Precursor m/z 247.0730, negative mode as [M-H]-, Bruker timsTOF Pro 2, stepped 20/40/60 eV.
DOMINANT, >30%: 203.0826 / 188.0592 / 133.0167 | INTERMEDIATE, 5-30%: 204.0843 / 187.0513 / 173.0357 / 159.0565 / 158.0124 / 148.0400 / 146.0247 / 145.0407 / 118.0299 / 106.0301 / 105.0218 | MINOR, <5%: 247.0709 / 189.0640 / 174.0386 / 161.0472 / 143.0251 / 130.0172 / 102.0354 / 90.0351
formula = C12H12N2O4
smiles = COc1ccc(-c2cc(C(=O)O)[nH]n2)cc1OC
